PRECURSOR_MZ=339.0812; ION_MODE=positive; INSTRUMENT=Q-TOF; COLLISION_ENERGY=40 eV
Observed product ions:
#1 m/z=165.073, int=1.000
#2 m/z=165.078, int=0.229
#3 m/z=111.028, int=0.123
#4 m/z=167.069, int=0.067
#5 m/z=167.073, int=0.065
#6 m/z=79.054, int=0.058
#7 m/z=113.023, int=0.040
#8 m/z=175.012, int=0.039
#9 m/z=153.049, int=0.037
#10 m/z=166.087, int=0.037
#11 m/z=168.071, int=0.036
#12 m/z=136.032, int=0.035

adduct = [M+Na]+
candidate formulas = C13H20N2O3S2 (+1.4 ppm), C8H18FN4O6P (-8.9 ppm), C11H19F3N2OS2 (+9.1 ppm); 63 CHNOPSFCl formulas within 10 ppm
formula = C13H20N2O3S2
precursor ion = C13H20N2NaO3S2+
smiles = CNS(=O)(=O)CC(=O)NCc1cc2c(s1)CCCCC2
name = N-({4H,5H,6H,7H,8H-cyclohepta[b]thiophen-2-yl}methyl)-2-(methylsulfamoyl)acetamide
